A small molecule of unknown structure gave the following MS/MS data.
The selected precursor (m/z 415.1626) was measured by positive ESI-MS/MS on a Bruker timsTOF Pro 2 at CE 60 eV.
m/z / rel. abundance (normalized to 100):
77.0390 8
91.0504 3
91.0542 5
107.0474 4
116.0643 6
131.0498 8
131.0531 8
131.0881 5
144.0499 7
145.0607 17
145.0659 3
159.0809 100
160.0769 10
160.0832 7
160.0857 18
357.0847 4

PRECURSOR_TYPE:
[M+Na]+
Q: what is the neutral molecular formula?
C23H24N2O4
Identify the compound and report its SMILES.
Cc1c(C(C)NC(=O)COc2cccc(NC(=O)C3CC3)c2)oc2ccccc12
Library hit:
N-[3-({[(1S)-1-(3-methyl-1-benzofuran-2-yl)ethyl]carbamoyl}methoxy)phenyl]cyclopropanecarboxamide
